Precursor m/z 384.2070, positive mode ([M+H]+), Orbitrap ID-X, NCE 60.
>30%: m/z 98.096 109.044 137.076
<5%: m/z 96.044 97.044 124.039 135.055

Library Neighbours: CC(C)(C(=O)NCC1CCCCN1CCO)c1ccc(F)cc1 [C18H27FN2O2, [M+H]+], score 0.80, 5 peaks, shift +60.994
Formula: C22H26FN3O2
Fragments: 137.076 C9H10F+, 109.044 C7H6F+, 98.096 C6H12N+, 96.044 C5H6NO+
Smiles: C(NC(=O)c1ccccn1)C1CCN(C(=O)C(C)(C)c2ccc(F)cc2)CC1
